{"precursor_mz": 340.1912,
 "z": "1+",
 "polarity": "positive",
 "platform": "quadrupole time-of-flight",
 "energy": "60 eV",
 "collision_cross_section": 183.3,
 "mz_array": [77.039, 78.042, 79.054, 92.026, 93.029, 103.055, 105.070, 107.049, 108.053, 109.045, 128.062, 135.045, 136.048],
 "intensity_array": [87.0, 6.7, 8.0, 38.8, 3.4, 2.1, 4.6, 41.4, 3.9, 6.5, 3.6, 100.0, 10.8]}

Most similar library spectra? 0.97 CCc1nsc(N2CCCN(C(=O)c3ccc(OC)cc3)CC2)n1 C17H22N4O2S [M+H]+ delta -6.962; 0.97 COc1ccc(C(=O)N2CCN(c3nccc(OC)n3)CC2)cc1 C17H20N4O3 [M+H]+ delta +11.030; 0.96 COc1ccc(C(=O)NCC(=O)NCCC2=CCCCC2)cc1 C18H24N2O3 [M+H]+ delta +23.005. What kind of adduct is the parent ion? [M+H]+. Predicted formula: C21H25NO3. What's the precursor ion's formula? C21H26NO3+. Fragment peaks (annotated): 135.045 C8H7O2+; 107.049 C7H7O+; 77.039 C6H5+. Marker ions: 135.045 = methylenedioxybenzyl or methoxybenzoyl; 77.039 = phenyl. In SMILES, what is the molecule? c1cc(OC)ccc1C(=O)NCC1(c2ccccc2C)CCOCC1.
